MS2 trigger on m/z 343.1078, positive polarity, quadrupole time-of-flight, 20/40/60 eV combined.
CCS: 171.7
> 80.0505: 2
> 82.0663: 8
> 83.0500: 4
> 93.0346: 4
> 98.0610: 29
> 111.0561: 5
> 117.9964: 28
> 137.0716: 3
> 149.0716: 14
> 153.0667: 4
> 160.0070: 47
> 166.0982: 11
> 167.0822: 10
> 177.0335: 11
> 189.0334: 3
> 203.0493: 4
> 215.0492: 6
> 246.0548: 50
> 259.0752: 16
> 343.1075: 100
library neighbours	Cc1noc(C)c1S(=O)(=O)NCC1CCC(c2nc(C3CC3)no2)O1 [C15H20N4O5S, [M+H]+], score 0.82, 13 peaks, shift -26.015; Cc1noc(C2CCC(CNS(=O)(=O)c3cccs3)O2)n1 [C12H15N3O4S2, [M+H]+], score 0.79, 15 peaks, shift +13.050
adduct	[M+H]+
formula	C13H18N4O5S
fragments	259.0752 C10H15N2O4S+; 246.0548 C8H12N3O4S+; 167.0822 C8H11N2O2+; 166.0982 C8H12N3O+; 160.0070 C5H6NO3S+; 149.0716 C8H9N2O+; 117.9964 C3H4NO2S+; 98.0610 C5H8NO+
name	3,5-dimethyl-N-{[(2R,5S)-5-(3-methyl-1,2,4-oxadiazol-5-yl)oxolan-2-yl]methyl}-1,2-oxazole-4-sulfonamide
smiles	Cc1noc(C2CCC(CNS(=O)(=O)c3c(C)noc3C)O2)n1
